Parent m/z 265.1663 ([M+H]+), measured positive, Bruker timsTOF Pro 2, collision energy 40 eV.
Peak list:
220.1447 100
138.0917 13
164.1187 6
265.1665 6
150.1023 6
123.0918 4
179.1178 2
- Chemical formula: C13H20N4O2
- Assigned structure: C1CN(c2nc(C)nc(C)c2C)CC(O)(C(N)=O)C1
